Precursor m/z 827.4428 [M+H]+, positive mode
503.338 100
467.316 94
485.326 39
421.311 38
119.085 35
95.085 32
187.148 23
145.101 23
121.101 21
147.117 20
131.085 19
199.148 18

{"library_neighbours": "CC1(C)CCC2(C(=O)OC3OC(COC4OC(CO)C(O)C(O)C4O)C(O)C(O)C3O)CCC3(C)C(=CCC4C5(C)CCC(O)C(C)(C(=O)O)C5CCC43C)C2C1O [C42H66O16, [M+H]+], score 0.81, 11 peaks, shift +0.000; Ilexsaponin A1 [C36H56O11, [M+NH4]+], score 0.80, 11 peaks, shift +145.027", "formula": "C42H66O16", "fragments": "503.338 C30H47O6+, 485.326 C30H45O5+, 467.316 C30H43O4+, 421.311 C29H41O2+, 119.085 C9H11+", "groups": "carboxylic acid; ester; alcohol; glycoside", "smiles": "CC1CCC2(C(=O)OC3OC(COC4OC(CO)C(O)C(O)C4O)C(O)C(O)C3O)CCC3(C)C(=CCC4C5(C)CCC(O)C(C)(C(=O)O)C5CCC43C)C2C1(C)O", "instrument": "Orbitrap ID-X, MSn scans merged into one pseudo-MS2", "collision_energy": "merged NCE 15/20/40/60"}
